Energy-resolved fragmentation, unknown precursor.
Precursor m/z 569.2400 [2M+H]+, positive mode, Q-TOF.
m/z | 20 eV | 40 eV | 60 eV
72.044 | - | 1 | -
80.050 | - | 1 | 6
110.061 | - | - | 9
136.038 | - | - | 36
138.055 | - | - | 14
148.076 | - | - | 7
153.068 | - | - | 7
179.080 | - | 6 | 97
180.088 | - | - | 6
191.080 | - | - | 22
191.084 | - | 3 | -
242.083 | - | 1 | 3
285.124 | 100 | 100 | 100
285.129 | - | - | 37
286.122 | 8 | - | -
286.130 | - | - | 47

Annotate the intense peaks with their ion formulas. 285.124 C16H17N2O3+, 191.080 C10H11N2O2+, 179.080 C9H11N2O2+, 138.055 C7H8NO2+, 136.038 C7H6NO2+
Neutral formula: C16H16N2O3
Deduced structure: c1(=O)cc(C(=O)N2CCOc3ccccc3C2)ccn1C
